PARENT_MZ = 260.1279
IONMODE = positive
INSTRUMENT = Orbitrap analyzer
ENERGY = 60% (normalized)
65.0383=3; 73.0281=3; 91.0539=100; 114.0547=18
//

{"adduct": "[M+H]+", "neutral_mass": "259.1208", "formula": "C15H17NO3", "fragments": "114.0547 C5H8NO2+; 91.0539 C7H7+", "smiles": "C(c1ccccc1)N1CC2(OCCO2)C2(CC2)C1=O"}
